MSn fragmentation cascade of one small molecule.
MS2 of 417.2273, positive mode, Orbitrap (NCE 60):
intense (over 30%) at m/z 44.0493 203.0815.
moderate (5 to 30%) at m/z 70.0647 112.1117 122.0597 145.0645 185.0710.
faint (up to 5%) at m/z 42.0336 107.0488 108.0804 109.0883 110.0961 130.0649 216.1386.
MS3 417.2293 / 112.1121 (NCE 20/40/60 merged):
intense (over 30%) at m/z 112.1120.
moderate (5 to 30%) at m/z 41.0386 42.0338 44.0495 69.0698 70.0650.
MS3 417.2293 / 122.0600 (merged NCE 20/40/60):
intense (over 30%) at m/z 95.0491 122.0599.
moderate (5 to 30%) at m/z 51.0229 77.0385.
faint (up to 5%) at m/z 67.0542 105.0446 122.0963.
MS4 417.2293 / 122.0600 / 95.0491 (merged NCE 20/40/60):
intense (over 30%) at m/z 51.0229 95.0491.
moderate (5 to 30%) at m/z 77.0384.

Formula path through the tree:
C25H29N4O2+, minus C18H15N3O2 gives C7H14N+
C25H29N4O2+, minus C18H21N3O gives C7H8NO+, minus CHN gives C6H7O+
Question: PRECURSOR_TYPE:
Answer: [M+H]+
Question: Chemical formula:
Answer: C25H28N4O2
Question: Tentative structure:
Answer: c1(C(=O)NC2CC3(CCN(C)CC3)Oc3ccccc32)nc(-c2ccccc2)[nH]c1C
